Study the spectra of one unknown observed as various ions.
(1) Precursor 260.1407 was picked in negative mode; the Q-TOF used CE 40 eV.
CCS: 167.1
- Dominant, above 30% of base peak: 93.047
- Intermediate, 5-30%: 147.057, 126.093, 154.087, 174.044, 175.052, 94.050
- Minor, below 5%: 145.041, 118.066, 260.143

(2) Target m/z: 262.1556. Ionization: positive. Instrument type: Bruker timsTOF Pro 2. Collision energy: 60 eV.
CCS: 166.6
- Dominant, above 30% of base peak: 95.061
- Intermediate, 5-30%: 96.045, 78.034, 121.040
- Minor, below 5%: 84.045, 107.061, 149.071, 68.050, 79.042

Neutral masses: 261.1480 from 260.1407 as [M-H]-, 261.1483 from 262.1556 as [M+H]+.
Question: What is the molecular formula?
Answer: C14H19N3O2
Question: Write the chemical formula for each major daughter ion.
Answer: from the [M-H]- precursor, 174.044 C9H6N2O2-; 154.087 C8H12NO2-; 147.057 C8H7N2O-; 126.093 C7H12NO-; 93.047 C5H5N2-
Question: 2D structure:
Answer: c1(NC(=O)C2CC(=O)N(CC(C)C)C2)ccncc1
Question: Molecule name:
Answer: 1-(2-methylpropyl)-5-oxo-N-(pyridin-4-yl)pyrrolidine-3-carboxamide
